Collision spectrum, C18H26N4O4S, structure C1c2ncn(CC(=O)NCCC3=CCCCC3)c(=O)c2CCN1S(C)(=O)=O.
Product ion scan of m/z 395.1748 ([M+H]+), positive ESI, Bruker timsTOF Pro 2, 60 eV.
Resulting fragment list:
| ProductMz | height |
| --- | --- |
| 80.0494 | 102 |
| 105.0451 | 93 |
| 107.0607 | 370 |
| 132.0559 | 164 |
| 134.0712 | 160 |
| 162.0666 | 1000 |
| 164.0811 | 80 |
| 190.0608 | 267 |
CCS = 199.7
